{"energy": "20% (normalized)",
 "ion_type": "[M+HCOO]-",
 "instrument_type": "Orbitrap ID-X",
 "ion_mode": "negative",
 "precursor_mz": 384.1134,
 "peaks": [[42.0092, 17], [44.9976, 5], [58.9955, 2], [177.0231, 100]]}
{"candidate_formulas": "C9H18F5N5OS (-0.1 ppm), C17H17N5OS (-0.5 ppm), C13H23Cl2F4N (+2.4 ppm), C14H15F2N5O3 (+2.7 ppm), C8H17F4N5O5 (-4.1 ppm); 32 CHNOPSFCl formulas within 5 ppm", "formula": "C17H17N5OS", "rdbe": "12", "smiles": "c1(SCCC(=O)Nc2cccc(C)c2)nnnn1-c1ccccc1"}
